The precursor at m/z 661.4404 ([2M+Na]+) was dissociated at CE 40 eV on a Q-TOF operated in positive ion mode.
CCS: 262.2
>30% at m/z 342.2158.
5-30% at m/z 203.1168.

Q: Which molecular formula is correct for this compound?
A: C18H29N3O2
Q: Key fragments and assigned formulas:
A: 342.2158 C18H29N3NaO2+, 203.1168 C12H15N2O+
Q: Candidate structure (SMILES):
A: COc1c(C)cnc(CN(C)C(=O)NC2CCCCCC2)c1C
Q: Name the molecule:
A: 1-cycloheptyl-3-[(4-methoxy-3,5-dimethylpyridin-2-yl)methyl]-3-methylurea
